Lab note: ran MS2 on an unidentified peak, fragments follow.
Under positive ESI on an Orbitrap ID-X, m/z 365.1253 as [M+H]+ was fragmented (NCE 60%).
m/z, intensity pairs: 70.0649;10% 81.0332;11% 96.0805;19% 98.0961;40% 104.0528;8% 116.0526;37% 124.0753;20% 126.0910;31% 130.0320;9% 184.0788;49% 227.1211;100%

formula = C14H19F3N4O2S
smiles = O=C(C1CCCN(Cc2nnc(C(F)(F)F)o2)C1)N1CCSCC1
